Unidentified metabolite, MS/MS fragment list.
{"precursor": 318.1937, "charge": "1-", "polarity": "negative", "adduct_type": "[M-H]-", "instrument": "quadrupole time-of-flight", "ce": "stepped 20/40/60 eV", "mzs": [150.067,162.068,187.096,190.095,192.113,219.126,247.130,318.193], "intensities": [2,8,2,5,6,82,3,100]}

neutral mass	319.2008
precursor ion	C16H24N5O2-
fragments	192.113 C10H14N3O-
formula	C16H25N5O2
smiles	CC(=O)Nc1c[nH]nc1C1CCCN(CC(=O)N(C)C2CC2)C1
